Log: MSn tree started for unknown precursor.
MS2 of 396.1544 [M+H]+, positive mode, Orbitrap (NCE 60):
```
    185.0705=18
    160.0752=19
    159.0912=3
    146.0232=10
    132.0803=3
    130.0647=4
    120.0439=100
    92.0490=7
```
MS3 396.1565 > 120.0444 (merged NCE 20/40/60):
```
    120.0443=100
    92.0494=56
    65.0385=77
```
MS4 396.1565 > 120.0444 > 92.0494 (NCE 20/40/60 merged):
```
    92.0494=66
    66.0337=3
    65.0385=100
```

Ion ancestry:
C21H22N3O5+ -(C14H16N2O4)-> C7H6NO+ -(CO)-> C6H6N+
1. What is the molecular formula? C21H21N3O5
2. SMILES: COC(=O)c1ccccc1NC(=O)NC(Cc1c[nH]c2ccccc12)C(=O)OC
